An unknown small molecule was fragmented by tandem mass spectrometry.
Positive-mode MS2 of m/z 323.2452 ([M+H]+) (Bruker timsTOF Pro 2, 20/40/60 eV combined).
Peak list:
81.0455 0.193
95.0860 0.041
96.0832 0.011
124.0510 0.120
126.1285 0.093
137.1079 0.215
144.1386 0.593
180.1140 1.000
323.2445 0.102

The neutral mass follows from [M+H]+ as 323.2452 - 1.0073 = 322.2379 Da.
For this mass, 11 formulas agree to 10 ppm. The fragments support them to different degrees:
C10H30N10S +1.1 ppm, 32%
C15H35N2O3P -1.9 ppm, 80%
C16H35ClN2O2 -2.4 ppm, 76%
C17H30N4O2 +3.3 ppm, 99%
C12H31ClN8 +5.9 ppm, 80%
Selected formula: C17H30N4O2 (error +3.3 ppm, RDBE 5).
How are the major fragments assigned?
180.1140 C9H14N3O+, loss of C8H17NO
144.1386 C8H18NO+, loss of C9H13N3O
137.1079 C8H13N2+, loss of C9H18N2O2
126.1285 C8H16N+, loss of C9H15N3O2
124.0510 C5H6N3O+, loss of C12H25NO
95.0860 C7H11+, loss of C10H20N4O2
81.0455 C4H5N2+, loss of C13H26N2O2
Identification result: 1-[(2-hydroxycyclohexyl)methyl]-1-methyl-3-{[1-(2-methylpropyl)-1H-imidazol-2-yl]methyl}urea (C17H30N4O2) with SMILES N(C)(CC1CCCCC1O)C(=O)NCc1nccn1CC(C)C.
